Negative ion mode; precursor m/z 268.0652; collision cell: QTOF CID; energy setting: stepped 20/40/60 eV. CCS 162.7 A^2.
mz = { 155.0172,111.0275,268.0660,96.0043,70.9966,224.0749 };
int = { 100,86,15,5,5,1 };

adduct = [M-H]-
precursor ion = C12H14NO4S-
fragments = 111.0275 C6H7S-, 96.0043 C5H4S-
formula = C12H15NO4S
rdbe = 6
name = 4-(4,5-dimethylthiophene-3-carbonyl)morpholine-3-carboxylic acid
smiles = Cc1scc(C(=O)N2CCOCC2C(=O)O)c1C
